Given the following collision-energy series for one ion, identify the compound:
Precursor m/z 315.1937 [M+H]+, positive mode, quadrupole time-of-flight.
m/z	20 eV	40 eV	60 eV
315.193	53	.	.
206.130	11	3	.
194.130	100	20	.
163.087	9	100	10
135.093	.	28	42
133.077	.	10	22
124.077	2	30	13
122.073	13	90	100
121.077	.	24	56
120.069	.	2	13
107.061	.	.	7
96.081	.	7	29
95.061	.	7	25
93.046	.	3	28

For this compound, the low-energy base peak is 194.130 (C10H16N3O+) and the high-energy base peak is 122.073 (C6H8N3+).
{"fragments": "206.130 C11H16N3O+, 194.130 C10H16N3O+, 163.087 C9H11N2O+, 135.093 C8H11N2+, 133.077 C8H9N2+, 124.077 C7H10NO+, 122.073 C6H8N3+, 121.077 C7H9N2+", "formula": "C16H22N6O", "smiles": "Cc1cnc(NCC2CCC(=O)N(C)C2c2nccn2C)nc1"}
